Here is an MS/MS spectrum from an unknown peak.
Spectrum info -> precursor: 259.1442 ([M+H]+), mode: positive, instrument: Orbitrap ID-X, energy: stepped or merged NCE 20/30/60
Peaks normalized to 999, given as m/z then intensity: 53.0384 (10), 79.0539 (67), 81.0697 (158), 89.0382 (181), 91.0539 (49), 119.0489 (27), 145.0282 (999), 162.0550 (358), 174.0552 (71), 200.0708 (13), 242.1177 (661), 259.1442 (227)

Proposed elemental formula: C15H18N2O2
Can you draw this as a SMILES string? NCC1CCCC1NC(=O)c1cc2ccccc2o1
